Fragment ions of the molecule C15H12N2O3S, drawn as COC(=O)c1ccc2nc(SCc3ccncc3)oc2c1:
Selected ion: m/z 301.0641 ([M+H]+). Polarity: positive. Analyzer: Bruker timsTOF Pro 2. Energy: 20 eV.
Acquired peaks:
mass/charge: 301.065; 268.085; 178.050; 124.022; 93.058
Rel. Int.: 542; 1000; 234; 335; 80
assignment: C15H13N2O3S+; -; C9H8NO3+; C6H6NS+; C6H7N+
CCS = 177.8
